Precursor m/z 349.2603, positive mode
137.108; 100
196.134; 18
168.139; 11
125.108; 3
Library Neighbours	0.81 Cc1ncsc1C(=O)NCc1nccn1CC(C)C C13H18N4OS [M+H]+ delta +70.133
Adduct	[M+H]+
Formula	C19H32N4O2
Smiles	CCn1nc(C)c(CNC(=O)C(CC(C)C)N2CCCCC2=O)c1C
Name	N-[(1-ethyl-3,5-dimethyl-1H-pyrazol-4-yl)methyl]-4-methyl-2-(2-oxopiperidin-1-yl)pentanamide
Instrument	Bruker timsTOF Pro 2
Collision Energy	20 eV
Ccs	186.8
